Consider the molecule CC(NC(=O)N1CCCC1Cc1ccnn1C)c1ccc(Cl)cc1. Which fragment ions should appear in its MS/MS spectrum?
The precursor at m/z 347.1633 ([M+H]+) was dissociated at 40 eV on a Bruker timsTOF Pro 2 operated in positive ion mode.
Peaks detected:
70.066 | 80; 77.040 | 3; 95.061 | 8; 97.077 | 72; 103.055 | 29; 113.072 | 5; 121.076 | 3; 123.056 | 8; 139.031 | 100; 149.108 | 7; 164.119 | 2; 192.114 | 68
